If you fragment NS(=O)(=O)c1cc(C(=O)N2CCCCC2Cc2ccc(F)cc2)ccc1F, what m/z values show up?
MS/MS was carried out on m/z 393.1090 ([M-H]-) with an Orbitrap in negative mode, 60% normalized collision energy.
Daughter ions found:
# Mass	I
41.9981	7.6
61.9701	17.2
77.9650	100.0
79.9806	36.6
90.0344	36.1
110.0405	7.6
111.0246	11.5
153.9967	7.6
199.0872	9.3
209.0022	8.5
215.0821	13.3
263.0488	39.6
